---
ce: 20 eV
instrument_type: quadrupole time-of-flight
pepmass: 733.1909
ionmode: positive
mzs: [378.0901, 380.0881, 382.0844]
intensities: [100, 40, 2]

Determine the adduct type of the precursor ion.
[2M+Na]+
Molecular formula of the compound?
C17H22ClNO3S
What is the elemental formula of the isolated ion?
C34H44Cl2N2NaO6S2+
